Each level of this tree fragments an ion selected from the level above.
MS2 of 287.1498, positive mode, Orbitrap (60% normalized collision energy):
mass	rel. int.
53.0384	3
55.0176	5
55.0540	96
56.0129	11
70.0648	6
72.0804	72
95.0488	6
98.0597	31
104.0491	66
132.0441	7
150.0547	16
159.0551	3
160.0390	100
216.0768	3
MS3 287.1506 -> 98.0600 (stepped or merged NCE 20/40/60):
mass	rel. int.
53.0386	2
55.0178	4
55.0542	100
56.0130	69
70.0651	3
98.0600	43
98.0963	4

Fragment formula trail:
C15H19N4O2+ -(C10H11N3O)-> C5H8NO+
PRECURSOR_TYPE: [M+H]+
Assigned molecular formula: C15H18N4O2
Propose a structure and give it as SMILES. Cc1noc(-c2ccc(C)c(NC(=O)N3CCCC3)c2)n1
